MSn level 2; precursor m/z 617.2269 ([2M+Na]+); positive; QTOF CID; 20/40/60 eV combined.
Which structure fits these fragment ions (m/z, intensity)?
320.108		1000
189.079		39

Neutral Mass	297.1176
Formula	C15H17F2NO3
